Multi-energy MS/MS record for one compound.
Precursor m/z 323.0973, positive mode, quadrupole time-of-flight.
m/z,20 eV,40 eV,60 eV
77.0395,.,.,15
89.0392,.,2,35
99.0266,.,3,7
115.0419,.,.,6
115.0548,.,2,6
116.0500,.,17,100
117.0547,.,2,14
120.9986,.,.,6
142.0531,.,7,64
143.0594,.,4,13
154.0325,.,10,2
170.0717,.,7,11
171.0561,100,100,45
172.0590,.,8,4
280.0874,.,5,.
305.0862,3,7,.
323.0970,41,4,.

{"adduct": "[M+H]+", "formula": "C17H14N4OS", "smiles": "CCc1cc(C#N)c(NC(=O)c2ccn(-c3ccccc3)n2)s1"}
